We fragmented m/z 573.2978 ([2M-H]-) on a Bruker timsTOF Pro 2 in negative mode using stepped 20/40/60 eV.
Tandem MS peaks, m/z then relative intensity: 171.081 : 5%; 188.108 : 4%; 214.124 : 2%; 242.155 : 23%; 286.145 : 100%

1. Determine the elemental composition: C17H21NO3
2. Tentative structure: C1CCC1(Cc1ccccc1)C(=O)N1CCC(C(=O)O)C1
